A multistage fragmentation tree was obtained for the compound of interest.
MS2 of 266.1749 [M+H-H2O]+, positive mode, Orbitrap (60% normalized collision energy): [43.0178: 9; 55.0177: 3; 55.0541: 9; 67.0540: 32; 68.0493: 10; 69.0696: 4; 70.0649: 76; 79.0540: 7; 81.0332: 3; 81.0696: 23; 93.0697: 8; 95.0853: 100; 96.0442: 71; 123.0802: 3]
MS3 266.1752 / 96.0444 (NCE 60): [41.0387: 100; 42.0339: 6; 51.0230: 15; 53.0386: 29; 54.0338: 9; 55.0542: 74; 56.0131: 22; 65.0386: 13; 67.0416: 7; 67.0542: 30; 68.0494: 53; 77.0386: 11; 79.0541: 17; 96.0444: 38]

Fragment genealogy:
C15H24NO3+, minus C10H18O2 gives C5H6NO+
FORMULA	C15H25NO4
SMILES	CC(C(=O)CCCCC(O)C(C)O)C(=O)N1C=CCC1
